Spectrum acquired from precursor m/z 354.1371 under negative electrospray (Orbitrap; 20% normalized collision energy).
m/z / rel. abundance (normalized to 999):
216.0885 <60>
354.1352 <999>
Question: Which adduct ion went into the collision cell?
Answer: [M-H]-
Question: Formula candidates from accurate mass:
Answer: C18H18FN5O2 (-0.2 ppm), C11H23F5N3O2P (-1.2 ppm), C20H22ClN3O (-2.2 ppm), C21H17N5O (+3.0 ppm); 30 CHNOPSFCl formulas within 5 ppm
Question: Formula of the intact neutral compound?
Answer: C18H18FN5O2
Question: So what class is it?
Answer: Phenylpropanoids and polyketides > Macrolactams
Question: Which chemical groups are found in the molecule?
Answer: lactam, benzene ring, pyrazole, pyrimidine, aryl fluoride
Question: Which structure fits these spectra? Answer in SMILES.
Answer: CC1CNC(=O)c2cnn3ccc(nc23)NC(C)c2cc(F)ccc2O1
Question: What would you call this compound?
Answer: Repotrectinib
